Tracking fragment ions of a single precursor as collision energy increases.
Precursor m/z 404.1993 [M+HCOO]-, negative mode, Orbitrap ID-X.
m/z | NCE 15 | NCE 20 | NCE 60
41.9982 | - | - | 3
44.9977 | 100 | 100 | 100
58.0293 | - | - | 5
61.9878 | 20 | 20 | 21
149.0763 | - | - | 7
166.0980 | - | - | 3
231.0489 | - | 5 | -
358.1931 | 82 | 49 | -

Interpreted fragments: 358.1931 C20H25FN3O2-
Provide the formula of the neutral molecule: C20H26FN3O2
Give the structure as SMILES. Cc1n[nH]c(C)c1CCC(=O)N1CCC(CO)(Cc2ccc(F)cc2)C1
